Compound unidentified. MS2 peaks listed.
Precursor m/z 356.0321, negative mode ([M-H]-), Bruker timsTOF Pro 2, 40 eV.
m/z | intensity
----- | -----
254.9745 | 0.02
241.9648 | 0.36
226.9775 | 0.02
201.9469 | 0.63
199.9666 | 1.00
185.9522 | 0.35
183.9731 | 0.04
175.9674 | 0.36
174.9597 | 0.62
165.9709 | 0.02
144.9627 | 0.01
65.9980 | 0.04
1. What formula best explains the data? C13H13Cl2N5O3
2. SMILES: CN(C)C(=O)Cn1cc(C(=O)Nc2cc(Cl)cc(Cl)c2O)nn1
